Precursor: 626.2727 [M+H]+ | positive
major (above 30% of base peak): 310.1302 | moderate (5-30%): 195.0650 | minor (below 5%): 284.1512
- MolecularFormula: C33H35N7O6
- Determine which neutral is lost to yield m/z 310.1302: C17H20N2O4
- Can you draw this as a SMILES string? C=CC(=O)Nc1cc(Nc2ncc(C(=O)Nc3cc(NC(=O)c4cc(OC)c(OC)c(OC)c4)ccc3C)c(NC)n2)ccc1C
- What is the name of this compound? CHMFL-BMX-078
- Which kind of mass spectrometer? Orbitrap ID-X
- Which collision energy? 30% (normalized)
